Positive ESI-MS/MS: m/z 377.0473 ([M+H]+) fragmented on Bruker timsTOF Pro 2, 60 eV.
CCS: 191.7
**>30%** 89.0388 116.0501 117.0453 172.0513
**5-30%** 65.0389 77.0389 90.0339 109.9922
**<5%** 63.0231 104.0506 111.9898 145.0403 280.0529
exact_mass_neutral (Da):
376.0397
Precursor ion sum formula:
C16H14ClN4O3S+
Peak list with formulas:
172.0513 C9H6N3O+; 90.0339 C6H4N+; 77.0389 C6H5+
Write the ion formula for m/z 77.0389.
C6H5+
Proposed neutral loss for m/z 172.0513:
C7H8ClNO2S
Identify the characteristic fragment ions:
77.0389 = phenyl
Based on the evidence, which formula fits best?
C16H13ClN4O3S
Hydrogen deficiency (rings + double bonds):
12
Identify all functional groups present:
amide, benzene ring, aryl chloride
What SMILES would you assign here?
CS(=O)(=O)c1ccc(Cl)c(NC(=O)c2cnn(-c3ccccc3)n2)c1
